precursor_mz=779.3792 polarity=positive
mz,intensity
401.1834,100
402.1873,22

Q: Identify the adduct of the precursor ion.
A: [2M+Na]+
Q: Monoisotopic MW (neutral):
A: 378.1943
Q: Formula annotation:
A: C23H26N2O3
Q: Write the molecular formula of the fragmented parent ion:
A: C46H52N4NaO6+
Q: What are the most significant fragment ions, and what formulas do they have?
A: 401.1834 C23H26N2NaO3+
Q: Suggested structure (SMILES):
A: O=C(C1CC(=O)N(c2ccccc2)C1)N1CCC(OCc2ccccc2)CC1
Q: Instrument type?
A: Bruker timsTOF Pro 2
Q: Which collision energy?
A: 60 eV
Q: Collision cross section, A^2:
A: 280.1
